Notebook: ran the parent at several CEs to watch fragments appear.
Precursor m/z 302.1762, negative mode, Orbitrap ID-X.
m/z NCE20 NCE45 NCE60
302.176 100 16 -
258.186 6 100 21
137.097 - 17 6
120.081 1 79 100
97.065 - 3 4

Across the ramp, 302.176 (C18H24NO3-) is the base peak at the low end and 120.081 (C8H10N-) at the high end.
1. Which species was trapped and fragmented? [M-H]-
2. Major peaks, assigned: 258.186 C17H24NO-; 137.097 C9H13O-; 120.081 C8H10N-
3. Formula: C18H25NO3
4. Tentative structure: Cc1ccc(NC(=O)C2CCC(C)(C(=O)O)C2(C)C)cc1C
